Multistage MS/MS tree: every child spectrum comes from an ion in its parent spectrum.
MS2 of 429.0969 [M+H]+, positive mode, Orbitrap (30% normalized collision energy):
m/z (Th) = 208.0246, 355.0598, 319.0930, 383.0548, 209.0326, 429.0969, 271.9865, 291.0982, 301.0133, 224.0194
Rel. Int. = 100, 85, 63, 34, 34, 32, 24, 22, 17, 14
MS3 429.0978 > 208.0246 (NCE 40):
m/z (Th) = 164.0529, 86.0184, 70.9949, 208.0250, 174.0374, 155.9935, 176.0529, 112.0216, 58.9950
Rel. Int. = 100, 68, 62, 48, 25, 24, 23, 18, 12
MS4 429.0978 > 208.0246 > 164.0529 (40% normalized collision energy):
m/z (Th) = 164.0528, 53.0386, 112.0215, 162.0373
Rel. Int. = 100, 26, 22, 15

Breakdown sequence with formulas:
C18H25N2O4S3+ -(C8H15NO4S)-> C10H10NS2+ -(CS)-> C9H10NS+
What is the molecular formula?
C18H24N2O4S3
Which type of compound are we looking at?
Organoheterocyclic compounds > Piperidines > Piperidinecarboxylic acids and derivatives
Compound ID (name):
ETHYL 1-{[5-(4,5-DIMETHYL-1,3-THIAZOL-2-YL)-2-METHYLTHIOPHEN-3-YL]SULFONYL}PIPERIDINE-3-CARBOXYLATE
What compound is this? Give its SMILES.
CCOC(=O)C1CCCN(S(=O)(=O)c2cc(-c3nc(C)c(C)s3)sc2C)C1
